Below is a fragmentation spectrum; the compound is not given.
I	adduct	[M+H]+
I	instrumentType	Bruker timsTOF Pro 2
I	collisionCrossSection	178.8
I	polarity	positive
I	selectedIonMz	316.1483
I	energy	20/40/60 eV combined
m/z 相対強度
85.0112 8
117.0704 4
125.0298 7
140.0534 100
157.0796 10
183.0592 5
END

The [M+H]+ assignment implies a neutral mass of 316.1483 - 1.0073 = 315.1410 Da.
There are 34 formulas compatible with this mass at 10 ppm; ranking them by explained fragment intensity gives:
C17H21N3OS +1.6 ppm, 100%
C14H22FN3O2S -2.1 ppm, 100%
C14H25N3OS2 -9.1 ppm, 100%
C10H18FN9S +6.5 ppm, 96%
Tie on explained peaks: C17H21N3OS vs C14H25N3OS2. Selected C17H21N3OS at +1.6 ppm, RDBE 9.
Interpreting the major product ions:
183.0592 C8H11N2OS+, loss of C9H11N
157.0796 C7H13N2S+, loss of C10H9NO
140.0534 C7H10NS+, loss of C10H12N2O
125.0298 C6H7NS+, loss of C11H15N2O
117.0704 C9H9+, loss of C8H13N3OS
Structural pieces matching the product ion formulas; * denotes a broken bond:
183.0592 *C(=O)NC(C)c1csc(CC)n1
157.0796 *NC(C)c1csc(CC)n1
140.0534 *C(C)c1csc(CC)n1
117.0704 *C1Cc2ccccc2C1
Output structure CCc1nc(C(C)NC(=O)NC2Cc3ccccc3C2)cs1, formula C17H21N3OS.
